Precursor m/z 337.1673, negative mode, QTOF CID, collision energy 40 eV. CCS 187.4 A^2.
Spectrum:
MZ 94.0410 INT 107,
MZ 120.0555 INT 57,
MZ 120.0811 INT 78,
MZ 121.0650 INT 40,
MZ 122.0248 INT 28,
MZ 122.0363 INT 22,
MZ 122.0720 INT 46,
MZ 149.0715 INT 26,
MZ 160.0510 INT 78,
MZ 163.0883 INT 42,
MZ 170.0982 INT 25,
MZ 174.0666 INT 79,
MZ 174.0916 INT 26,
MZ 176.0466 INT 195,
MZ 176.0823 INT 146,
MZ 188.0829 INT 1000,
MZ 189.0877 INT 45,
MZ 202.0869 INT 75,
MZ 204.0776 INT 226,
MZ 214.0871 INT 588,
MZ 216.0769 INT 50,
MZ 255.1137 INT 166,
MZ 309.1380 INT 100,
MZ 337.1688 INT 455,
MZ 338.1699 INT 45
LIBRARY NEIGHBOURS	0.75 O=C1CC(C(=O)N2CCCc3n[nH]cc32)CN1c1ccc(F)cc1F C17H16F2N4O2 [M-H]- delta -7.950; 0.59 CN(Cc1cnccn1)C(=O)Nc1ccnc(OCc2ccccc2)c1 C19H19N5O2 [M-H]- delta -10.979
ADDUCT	[M-H]-
FORMULA	C19H22N4O2
RDBE	11
GROUPS	amide, lactam, benzene ring, pyrazole
SMILES	c1cccc(CC)c1N1CC(C(=O)N2CCCc3n[nH]cc32)CC1=O
